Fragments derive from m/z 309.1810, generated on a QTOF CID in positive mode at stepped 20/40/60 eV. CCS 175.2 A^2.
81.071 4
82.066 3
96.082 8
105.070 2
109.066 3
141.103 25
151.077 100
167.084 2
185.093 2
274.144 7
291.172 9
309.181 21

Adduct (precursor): [M+H]+. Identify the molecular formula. C16H24N2O4. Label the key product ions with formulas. 291.172 C16H23N2O3+, 274.144 C16H20NO3+, 151.077 C9H11O2+, 141.103 C7H13N2O+, 109.066 C7H9O+, 96.082 C6H10N+, 81.071 C6H9+. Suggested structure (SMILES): Cc1oc(C(C)C)cc1C(=O)N1CCCC(O)(CC(N)=O)C1.
